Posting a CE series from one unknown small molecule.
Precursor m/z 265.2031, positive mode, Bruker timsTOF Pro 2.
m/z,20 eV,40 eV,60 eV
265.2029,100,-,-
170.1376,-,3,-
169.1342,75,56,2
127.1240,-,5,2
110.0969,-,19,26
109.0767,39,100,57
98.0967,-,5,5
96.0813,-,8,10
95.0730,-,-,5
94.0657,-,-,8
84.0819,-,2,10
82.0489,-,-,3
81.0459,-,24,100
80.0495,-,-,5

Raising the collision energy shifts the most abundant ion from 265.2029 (C14H25N4O+) to 81.0459 (C4H5N2+).
adduct	[M+H]+
fragments	169.1342 C9H17N2O+; 110.0969 C7H12N+; 109.0767 C6H9N2+; 96.0813 C6H10N+; 81.0459 C4H5N2+
formula	C14H24N4O
smiles	CCn1ccnc1CN1CCCC(CNC(C)=O)C1
